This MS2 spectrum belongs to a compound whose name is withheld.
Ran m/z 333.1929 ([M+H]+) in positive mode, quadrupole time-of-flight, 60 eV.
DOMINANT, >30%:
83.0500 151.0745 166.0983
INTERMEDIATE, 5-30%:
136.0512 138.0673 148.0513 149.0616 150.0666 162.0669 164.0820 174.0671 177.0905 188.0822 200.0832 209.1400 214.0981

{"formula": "C17H24N4O3", "smiles": "COc1ccc(NC(=O)C2CC2C)c(N2CCN(C(C)=O)CC2)n1", "name": "N-[2-(4-acetylpiperazin-1-yl)-6-methoxypyridin-3-yl]-2-methylcyclopropane-1-carboxamide"}
